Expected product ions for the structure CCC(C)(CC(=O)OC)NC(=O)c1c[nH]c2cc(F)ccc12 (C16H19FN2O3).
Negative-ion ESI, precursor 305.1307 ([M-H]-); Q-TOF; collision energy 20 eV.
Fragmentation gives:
strong (>30%): 177.047 [C9H6FN2O-] 305.131 [C16H18FN2O3-]
medium (5-30%): 134.041 [C8H5FN-] 231.094 [C13H12FN2O-]
Collision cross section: 172.2
